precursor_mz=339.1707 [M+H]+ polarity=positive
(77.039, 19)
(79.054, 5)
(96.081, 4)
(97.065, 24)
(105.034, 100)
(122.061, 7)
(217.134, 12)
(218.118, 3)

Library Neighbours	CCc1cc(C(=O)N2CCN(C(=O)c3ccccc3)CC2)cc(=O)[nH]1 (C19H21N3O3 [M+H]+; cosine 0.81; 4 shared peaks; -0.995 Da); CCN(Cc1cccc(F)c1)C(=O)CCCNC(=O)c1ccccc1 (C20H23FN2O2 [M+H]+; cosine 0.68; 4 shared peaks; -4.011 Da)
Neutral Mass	338.1630
Formula	C20H22N2O3
Smiles	C(=O)(NCC1(NC(=O)c2ccccc2)CCOCC1)c1ccccc1
Instrument	Bruker timsTOF Pro 2
Collision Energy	40 eV
Ccs	182.5
